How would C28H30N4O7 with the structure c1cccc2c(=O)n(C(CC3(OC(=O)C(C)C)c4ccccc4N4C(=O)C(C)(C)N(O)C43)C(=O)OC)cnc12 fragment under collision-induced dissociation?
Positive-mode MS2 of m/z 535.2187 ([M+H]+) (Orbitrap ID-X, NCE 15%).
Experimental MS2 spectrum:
147.055 24
213.103 95
255.113 600
283.108 417
284.116 113
301.119 57
312.076 23
397.130 999
429.156 272
430.164 186
517.204 27
535.217 42
